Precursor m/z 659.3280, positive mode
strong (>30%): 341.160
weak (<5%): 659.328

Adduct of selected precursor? [2M+Na]+
Elemental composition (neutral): C16H22N4O3
Which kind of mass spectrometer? Bruker timsTOF Pro 2
Which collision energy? 20 eV
Collision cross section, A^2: 272.9
